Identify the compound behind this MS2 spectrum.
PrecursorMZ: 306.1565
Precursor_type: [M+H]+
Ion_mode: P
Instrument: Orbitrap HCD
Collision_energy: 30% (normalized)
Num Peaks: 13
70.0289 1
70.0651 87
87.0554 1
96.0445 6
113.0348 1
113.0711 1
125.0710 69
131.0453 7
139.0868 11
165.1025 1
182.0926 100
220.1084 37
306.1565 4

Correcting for [M+H]+, the parent compound comes out at 306.1565 - 1.0073 = 305.1492 Da.
There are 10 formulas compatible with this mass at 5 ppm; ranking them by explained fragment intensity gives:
C14H19N5O3 +1.4 ppm, 100%
C9H20ClN9O +4.2 ppm, 97%
C11H20FN5O4 -2.3 ppm, 89%
C12H24N3O4P -4.0 ppm, 89%
C9H22F3N5OS -1.6 ppm, 72%
C14H19N5O3 accounts for m/z 113.0348 as C4H5N2O2+, something the runner-up C9H20ClN9O cannot do.
Formula C14H19N5O3 matches the most product ion signal (+1.4 ppm, 8 rings plus double bonds).
Top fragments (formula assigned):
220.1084 C11H14N3O2+, loss of C3H6N2O
182.0926 C8H12N3O2+, loss of C6H8N2O
139.0868 C7H11N2O+, loss of C7H9N3O2
125.0710 C6H9N2O+, loss of C8H11N3O2
96.0445 C5H6NO+, loss of C9H14N4O2
70.0651 C4H8N+, loss of C10H12N4O3; pyrrolinium (proline/pyrrolidine immonium)
Substructure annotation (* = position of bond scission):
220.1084 *C(=O)N1CCC(Oc2nc(C)cc(C)n2)C1
182.0926 *C1CCN(C(=O)N2CCNC2=O)C1
125.0710 *Oc1nc(C)cc(C)n1
96.0445 *C(=O)N1CCC(*)C1
It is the C14H19N5O3 compound drawn as Cc1cc(C)nc(OC2CCN(C(=O)N3CCNC3=O)C2)n1.
